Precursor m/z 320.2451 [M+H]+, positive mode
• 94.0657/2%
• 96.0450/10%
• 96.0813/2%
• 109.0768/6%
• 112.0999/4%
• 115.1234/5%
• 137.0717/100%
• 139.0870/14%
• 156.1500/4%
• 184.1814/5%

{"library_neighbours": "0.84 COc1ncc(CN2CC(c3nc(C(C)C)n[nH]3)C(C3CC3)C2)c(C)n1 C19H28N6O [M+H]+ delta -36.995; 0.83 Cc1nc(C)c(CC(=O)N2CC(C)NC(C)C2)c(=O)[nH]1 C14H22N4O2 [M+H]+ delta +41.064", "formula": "C17H29N5O", "precursor_ion": "C17H30N5O+", "fragments": "184.1814 C10H22N3+, 156.1500 C8H18N3+, 139.0870 C7H11N2O+, 137.0717 C7H9N2O+, 115.1234 C6H15N2+, 112.0999 C6H12N2+, 109.0768 C6H9N2+", "smiles": "CCN1CCN(C2CCN(Cc3cnc(OC)nc3C)C2)CC1", "instrument": "Bruker timsTOF Pro 2", "collision_energy": "40 eV", "ccs": "249.0"}
